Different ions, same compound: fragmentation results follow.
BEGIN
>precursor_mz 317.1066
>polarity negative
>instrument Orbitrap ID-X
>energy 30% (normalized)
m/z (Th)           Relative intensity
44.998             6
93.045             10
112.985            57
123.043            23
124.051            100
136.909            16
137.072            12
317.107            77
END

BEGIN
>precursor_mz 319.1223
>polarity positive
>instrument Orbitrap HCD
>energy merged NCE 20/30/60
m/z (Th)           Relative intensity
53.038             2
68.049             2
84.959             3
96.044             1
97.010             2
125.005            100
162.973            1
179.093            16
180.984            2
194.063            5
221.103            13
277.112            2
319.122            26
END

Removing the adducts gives 318.1139 from 317.1066 as [M-H]-, 318.1150 from 319.1223 as [M+H]+.
FORMULA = C15H18N4O2S
FRAGMENTS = from the [M-H]- precursor, 137.072 C7H9N2O-, 124.051 C5H6N3O-, 123.043 C5H5N3O-, 93.045 C5H5N2-
SMILES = CC(=O)Nc1cnn(C2CCN(C(=O)c3cc(C)cs3)C2)c1
